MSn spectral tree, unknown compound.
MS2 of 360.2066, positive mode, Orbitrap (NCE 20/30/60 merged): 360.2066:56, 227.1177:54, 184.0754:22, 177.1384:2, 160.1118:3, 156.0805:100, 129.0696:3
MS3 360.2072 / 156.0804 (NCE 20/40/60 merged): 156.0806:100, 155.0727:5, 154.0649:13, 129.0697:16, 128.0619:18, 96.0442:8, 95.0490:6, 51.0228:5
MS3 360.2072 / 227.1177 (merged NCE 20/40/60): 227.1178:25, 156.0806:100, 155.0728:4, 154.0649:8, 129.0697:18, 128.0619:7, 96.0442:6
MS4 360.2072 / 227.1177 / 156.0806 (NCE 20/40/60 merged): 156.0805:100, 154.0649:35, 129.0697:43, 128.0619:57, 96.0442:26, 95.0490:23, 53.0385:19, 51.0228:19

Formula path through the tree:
C23H26N3O+, minus C12H16N2O gives C11H10N+
C23H26N3O+, minus C9H11N gives C14H15N2O+, minus C3H5NO gives C11H10N+
ADDUCT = [M+H]+
FORMULA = C23H25N3O
NAME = 2-(1-PHENYL-1H-PYRROL-2-YL)-N-[2-(1,2,3,4-TETRAHYDROISOQUINOLIN-2-YL)ETHYL]ACETAMIDE
SMILES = O=C(Cc1cccn1-c1ccccc1)NCCN1CCc2ccccc2C1
